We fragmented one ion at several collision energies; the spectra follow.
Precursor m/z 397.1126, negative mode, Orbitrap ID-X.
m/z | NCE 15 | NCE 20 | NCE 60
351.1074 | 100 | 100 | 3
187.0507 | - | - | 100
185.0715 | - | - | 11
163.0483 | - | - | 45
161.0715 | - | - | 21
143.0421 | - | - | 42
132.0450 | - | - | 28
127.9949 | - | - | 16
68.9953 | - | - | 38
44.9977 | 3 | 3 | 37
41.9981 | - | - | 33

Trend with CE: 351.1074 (C16H14F3N4O2-) dominant early, 187.0507 (C10H7N2O2-) dominant late.
Q: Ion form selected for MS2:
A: [M+HCOO]-
Q: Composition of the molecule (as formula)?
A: C16H15F3N4O2
Q: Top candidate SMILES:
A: Cc1nn(CC(F)(F)F)cc1C(=O)Nc1ccc2c(c1)C(=O)NCC2
